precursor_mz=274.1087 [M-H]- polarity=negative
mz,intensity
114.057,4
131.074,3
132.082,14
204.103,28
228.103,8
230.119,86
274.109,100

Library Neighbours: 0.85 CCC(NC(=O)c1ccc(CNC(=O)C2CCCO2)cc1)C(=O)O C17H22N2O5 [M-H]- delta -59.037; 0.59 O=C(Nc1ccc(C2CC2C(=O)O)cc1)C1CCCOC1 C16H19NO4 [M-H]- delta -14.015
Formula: C15H17NO4
Fragments: 230.119 C14H16NO2-; 228.103 C14H14NO2-; 204.103 C12H14NO2-; 132.082 C9H10N-; 114.057 C5H8NO2-
Groups: carboxylic acid, amide, benzene ring
Smiles: O=C(Nc1ccc(C2CC2C(=O)O)cc1)C1CCOC1
Instrument: Bruker timsTOF Pro 2
Collision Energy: stepped 20/40/60 eV
Ccs: 181.5
